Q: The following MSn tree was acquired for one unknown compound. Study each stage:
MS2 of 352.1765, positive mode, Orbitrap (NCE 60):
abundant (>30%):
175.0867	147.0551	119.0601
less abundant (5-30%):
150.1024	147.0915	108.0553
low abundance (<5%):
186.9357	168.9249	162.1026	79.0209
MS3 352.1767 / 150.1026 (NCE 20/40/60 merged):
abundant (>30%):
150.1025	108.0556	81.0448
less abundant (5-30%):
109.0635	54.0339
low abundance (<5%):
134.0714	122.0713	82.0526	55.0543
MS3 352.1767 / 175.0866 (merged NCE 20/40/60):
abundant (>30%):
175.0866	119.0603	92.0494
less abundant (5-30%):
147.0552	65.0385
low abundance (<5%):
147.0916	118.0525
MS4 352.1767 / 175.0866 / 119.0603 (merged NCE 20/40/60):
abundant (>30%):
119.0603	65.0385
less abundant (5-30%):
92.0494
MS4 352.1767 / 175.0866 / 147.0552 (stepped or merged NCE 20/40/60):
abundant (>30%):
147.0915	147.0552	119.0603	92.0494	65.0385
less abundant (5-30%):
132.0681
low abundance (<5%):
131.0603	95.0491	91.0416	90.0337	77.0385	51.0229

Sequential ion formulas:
C19H22N5O2+, minus C11H10N2O2 gives C8H12N3+
C19H22N5O2+, minus C9H11N3O gives C10H11N2O+, minus C3H4O gives C7H7N2+
C19H22N5O2+, minus C9H11N3O gives C10H11N2O+, minus C2H4 gives C8H7N2O+
What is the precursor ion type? [M+H]+. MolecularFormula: C19H21N5O2. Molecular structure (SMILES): CCn1c(=O)n(CC(=O)Nc2cnc(CC3CC3)nc2)c2ccccc21.
